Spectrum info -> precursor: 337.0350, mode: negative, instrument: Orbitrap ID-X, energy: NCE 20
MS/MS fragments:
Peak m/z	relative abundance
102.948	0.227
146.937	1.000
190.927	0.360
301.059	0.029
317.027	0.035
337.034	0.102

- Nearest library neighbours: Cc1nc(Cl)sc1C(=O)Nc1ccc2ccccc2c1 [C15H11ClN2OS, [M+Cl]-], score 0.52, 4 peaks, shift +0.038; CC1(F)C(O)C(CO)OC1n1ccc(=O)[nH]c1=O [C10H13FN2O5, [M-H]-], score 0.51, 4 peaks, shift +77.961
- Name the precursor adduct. [M-H]-
- So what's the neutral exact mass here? 338.0434
- Molecular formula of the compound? C16H10ClF3N2O
- Precursor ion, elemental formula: C16H9ClF3N2O-
- Determine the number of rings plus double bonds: 11
